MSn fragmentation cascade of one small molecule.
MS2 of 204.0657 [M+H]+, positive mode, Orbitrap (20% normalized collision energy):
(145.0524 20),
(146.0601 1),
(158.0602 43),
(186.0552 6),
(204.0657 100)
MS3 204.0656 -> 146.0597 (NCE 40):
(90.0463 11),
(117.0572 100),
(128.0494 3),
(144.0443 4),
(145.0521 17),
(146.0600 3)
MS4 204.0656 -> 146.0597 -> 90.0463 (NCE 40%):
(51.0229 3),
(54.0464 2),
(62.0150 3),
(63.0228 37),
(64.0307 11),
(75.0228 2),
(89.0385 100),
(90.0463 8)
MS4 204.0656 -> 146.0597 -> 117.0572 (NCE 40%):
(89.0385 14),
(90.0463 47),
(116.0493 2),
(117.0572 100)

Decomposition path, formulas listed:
C11H10NO3+ -(C2H2O2)-> C9H8NO+ -(CHO)-> C8H7N+
Candidate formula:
C11H9NO3
Write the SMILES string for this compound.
O=C(O)COc1cccc2cccnc12
